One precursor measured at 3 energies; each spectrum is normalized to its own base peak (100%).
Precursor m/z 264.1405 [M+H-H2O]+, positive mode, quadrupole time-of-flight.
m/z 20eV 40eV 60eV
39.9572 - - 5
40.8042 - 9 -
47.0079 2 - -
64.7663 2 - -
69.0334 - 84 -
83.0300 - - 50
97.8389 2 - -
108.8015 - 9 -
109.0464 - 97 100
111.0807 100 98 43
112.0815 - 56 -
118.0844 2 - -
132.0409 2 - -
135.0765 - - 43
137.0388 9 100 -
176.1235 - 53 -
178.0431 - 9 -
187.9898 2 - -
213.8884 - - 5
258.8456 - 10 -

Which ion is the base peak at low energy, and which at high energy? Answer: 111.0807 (C7H11O+) and 109.0464 (C7H6F+), respectively.
Fragment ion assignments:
111.0807 C7H11O+, 109.0464 C7H6F+, 69.0334 C4H5O+
Chemical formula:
C15H20FNO3
Structure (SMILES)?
c1cc(C(=O)NC(CC)(CC)CC(=O)O)c(C)cc1F
Compound:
3-ethyl-3-[(4-fluoro-2-methylphenyl)formamido]pentanoic acid
